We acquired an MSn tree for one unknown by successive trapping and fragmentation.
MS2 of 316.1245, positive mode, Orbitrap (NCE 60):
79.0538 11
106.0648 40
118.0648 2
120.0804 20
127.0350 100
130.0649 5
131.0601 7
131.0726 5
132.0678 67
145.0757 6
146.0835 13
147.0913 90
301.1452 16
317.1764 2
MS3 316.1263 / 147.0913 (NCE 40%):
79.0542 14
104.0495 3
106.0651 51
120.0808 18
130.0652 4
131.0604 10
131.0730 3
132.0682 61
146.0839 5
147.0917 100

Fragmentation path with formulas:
C17H16F2N3O+, minus C8H5F2NO gives C9H11N2+
Anyone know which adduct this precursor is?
[M+H]+
Elemental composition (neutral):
C17H15F2N3O
Give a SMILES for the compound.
Cn1cc(NC(=O)NCc2c(F)cccc2F)c2ccccc21
